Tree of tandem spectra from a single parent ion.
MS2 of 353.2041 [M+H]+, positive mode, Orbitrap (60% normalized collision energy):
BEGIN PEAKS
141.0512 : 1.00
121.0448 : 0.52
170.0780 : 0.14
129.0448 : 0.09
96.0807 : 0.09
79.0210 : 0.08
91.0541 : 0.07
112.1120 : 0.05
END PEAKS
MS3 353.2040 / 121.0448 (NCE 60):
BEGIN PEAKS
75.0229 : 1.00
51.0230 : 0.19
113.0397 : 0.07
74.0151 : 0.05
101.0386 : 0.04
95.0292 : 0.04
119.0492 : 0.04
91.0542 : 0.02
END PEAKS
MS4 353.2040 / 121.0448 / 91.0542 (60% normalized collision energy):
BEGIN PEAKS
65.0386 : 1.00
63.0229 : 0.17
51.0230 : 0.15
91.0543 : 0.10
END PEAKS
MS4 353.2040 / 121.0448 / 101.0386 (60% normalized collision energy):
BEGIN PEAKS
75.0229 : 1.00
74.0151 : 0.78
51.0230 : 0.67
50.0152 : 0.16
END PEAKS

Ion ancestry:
C19H27F2N2O2+, minus C11H21FN2O2 gives C8H6F+, minus FH gives C8H5+
Chemical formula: C19H26F2N2O2. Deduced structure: CCN1CC2(CCN(CCc3cc(F)ccc3F)CC2)OC(C)C1=O.
